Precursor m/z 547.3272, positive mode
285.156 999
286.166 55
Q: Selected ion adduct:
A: [2M+Na]+
Q: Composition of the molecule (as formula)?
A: C15H22N2O2
Q: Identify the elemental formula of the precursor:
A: C30H44N4NaO4+
Q: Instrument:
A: Bruker timsTOF Pro 2
Q: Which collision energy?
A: 60 eV
Q: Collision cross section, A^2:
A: 236.2
